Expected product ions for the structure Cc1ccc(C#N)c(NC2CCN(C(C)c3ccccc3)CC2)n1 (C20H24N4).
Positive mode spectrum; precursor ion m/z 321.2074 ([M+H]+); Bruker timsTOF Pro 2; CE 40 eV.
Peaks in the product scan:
77.0392/0.061 <C6H5+>; 79.0546/0.056 <C6H7+>; 84.0812/0.083 <C5H10N+>; 103.0547/0.074 <C8H7+>; 105.0702/1.000 <C8H9+>; 134.0716/0.047 <C7H8N3+>
